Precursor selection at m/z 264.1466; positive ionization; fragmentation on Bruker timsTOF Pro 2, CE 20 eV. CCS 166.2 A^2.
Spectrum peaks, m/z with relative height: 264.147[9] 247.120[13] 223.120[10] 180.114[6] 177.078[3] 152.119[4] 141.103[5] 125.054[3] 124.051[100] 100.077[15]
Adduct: [M+H]+
Formula: C12H17N5O2
Groups: urea, pyrazole
Smiles: Cc1cc(NC(=O)Nc2c(C)noc2C(C)C)[nH]n1
